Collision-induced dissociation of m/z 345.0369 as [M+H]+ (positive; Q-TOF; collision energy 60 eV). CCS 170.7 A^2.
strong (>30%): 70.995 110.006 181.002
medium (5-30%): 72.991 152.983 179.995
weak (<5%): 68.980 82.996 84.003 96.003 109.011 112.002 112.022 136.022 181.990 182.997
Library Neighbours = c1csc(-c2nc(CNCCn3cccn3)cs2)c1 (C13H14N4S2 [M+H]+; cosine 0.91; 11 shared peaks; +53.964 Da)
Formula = C16H12N2O3S2
Fragments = 179.995 C8H6NS2+; 84.003 C4H4S+; 68.980 C3HS+
Rdbe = 12
Groups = lactam, benzene ring, thiophene, thiazole
Smiles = O=C1COc2cccc(OCc3csc(-c4cccs4)n3)c2N1
